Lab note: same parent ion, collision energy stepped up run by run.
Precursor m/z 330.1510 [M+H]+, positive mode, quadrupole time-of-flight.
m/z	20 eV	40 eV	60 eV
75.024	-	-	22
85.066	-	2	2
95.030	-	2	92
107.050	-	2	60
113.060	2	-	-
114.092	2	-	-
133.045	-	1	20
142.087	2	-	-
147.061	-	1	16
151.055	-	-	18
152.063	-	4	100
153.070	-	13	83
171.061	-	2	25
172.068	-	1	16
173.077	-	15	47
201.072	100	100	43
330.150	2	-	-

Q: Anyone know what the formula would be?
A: C19H20FNO3
Q: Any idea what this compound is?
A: N-{[4-(4-fluorophenoxy)phenyl]methyl}oxane-4-carboxamide
Q: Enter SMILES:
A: O=C(NCc1ccc(Oc2ccc(F)cc2)cc1)C1CCOCC1
